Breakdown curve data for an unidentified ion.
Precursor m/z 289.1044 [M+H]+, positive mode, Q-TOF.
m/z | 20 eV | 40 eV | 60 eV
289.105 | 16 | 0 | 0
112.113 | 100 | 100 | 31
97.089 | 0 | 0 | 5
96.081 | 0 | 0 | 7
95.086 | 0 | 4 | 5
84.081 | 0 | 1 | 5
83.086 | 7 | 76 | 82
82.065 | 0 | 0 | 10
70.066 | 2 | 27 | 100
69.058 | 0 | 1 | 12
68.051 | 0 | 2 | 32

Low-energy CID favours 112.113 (C7H14N+), whereas high-energy CID favours 70.066 (C4H8N+).
- Molecular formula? C12H20N2O2S2
- Propose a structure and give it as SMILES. Cc1csc(S(=O)(=O)NC2CCNCC2(C)C)c1
- Library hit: N-(3,3-dimethylpiperidin-4-yl)-4-methylthiophene-2-sulfonamide
